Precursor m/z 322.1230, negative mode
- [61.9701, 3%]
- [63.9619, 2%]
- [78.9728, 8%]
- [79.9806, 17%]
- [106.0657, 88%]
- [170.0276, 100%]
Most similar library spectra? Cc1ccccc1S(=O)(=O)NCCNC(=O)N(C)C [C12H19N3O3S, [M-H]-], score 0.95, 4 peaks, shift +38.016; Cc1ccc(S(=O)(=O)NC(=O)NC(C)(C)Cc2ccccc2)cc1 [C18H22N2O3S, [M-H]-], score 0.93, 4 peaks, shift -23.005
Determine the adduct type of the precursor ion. [M-H]-
Best-fit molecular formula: C15H21N3O3S
Likely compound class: Benzene and substituted derivatives / Benzenesulfonamides
Which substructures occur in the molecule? sulfonamide; urea; benzene ring; pyrrolidine
Any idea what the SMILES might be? Cc1ccc(S(=O)(=O)NC(=O)NN2CC3CCCC3C2)cc1
Exam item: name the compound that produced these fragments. gliclazide
MS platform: Orbitrap ID-X
Which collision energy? NCE 60
